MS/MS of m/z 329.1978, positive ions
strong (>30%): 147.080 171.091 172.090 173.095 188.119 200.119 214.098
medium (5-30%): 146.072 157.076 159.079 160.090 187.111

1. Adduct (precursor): [M+H]+
2. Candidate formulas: C10H26ClFN8O (+0.9 ppm), C12H30Cl2N6 (-1.1 ppm), C18H24N4O2 (+1.8 ppm); 29 CHNOPSFCl formulas within 10 ppm
3. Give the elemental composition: C18H24N4O2
4. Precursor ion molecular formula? C18H25N4O2+
5. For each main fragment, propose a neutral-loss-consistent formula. 214.098 C12H12N3O+, 200.119 C12H14N3+, 188.119 C11H14N3+
6. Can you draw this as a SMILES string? Cn1c(C2CC2)nc2cc(NC(=O)CNC(=O)C(C)(C)C)ccc21
7. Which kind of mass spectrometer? Bruker timsTOF Pro 2
8. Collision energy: 60 eV
9. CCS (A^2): 191.0
